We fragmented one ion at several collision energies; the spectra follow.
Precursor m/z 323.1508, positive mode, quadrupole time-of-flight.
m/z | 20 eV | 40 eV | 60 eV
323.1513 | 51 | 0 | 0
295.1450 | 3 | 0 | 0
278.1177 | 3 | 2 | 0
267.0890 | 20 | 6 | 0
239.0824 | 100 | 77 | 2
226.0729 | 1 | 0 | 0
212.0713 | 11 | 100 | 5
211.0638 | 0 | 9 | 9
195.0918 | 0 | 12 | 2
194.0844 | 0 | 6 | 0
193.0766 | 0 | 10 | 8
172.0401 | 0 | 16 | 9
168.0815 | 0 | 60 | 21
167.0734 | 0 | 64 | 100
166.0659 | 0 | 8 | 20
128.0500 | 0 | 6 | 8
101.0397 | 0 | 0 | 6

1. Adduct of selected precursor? [M+H]+
2. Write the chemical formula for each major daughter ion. 267.0890 C14H11N4O2+, 172.0401 C10H6NO2+, 166.0659 C12H8N+
3. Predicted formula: C18H18N4O2
4. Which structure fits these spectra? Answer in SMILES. CC(C)(C)n1cc(C=Cc2ccc3cc(C(=O)O)ccc3n2)nn1
